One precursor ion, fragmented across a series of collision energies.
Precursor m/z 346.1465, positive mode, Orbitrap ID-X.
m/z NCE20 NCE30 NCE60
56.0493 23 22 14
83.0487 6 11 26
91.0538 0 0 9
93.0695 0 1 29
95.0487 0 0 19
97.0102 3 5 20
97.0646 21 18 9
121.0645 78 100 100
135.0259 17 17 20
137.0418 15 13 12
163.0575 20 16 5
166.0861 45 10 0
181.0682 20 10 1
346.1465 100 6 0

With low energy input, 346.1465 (C19H24NO3S+) is the prominent product ion; with high energy input, 121.0645 (C8H9O+) is.
Which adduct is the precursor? [M+H]+
Exercise: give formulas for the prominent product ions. 181.0682 C10H13OS+, 166.0861 C9H12NO2+, 163.0575 C10H11S+, 137.0418 C8H9S+, 135.0259 C8H7S+, 121.0645 C8H9O+, 97.0646 C6H9O+, 97.0102 C5H5S+
Suggest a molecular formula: C19H23NO3S
Annotated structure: CC(Oc1ccccc1)C(=O)NCC1(c2cccs2)CCOCC1
